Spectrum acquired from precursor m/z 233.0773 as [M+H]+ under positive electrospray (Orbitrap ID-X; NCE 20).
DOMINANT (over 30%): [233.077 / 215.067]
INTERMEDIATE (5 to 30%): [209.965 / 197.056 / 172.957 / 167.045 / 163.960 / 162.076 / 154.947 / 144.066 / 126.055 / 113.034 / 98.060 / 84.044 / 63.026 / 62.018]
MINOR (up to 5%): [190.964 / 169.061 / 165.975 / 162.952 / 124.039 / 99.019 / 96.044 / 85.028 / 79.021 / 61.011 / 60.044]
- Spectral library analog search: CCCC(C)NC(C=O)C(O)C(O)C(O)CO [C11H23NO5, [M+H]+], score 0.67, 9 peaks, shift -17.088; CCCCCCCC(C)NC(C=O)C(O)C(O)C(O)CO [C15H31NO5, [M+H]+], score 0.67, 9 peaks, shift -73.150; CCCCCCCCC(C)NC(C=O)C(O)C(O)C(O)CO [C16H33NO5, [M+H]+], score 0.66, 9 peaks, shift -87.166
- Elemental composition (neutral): C8H12N2O6
- Assign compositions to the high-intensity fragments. 215.067 C8H11N2O5+; 197.056 C8H9N2O4+; 144.066 C6H10NO3+
- Molecular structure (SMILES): O=C1NC2C(O)C(O)C(O)C(CO)N2C1=O
- Compound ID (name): kifunensine
- The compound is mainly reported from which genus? Kitasatospora
